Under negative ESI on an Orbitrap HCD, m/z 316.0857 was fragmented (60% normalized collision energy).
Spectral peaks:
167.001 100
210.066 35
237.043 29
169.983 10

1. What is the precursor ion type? [M-H]-
2. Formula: C16H16ClN3O2
3. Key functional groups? amide, benzene ring, pyridine, aryl chloride
4. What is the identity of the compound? N-[5-(butyrylamino)-2-chlorophenyl]isonicotinamide
5. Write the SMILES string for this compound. CCCC(=O)Nc1ccc(Cl)c(NC(=O)c2ccncc2)c1
